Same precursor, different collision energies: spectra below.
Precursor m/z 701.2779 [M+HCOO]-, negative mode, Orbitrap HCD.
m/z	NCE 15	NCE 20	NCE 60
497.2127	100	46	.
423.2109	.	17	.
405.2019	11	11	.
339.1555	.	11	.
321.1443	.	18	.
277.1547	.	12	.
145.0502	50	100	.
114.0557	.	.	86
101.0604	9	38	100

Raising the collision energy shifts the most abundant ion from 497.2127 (C23H33N2O10-) to 101.0604 (C5H9O2-).
fragments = 497.2127 C23H33N2O10-; 405.2019 C21H29N2O6-; 339.1555 C16H23N2O6-; 321.1443 C16H21N2O5-; 277.1547 C15H21N2O3-; 145.0502 C6H9O4-; 114.0557 C5H8NO2-; 101.0604 C5H9O2-
formula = C30H44N2O14
smiles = O=C(OCOC(=O)C1CCCN1C(=O)CCCCC(=O)N1CCCC1C(=O)OCOC(=O)OC1CCOCC1)OC1CCOCC1
name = amyloid P-IN-1
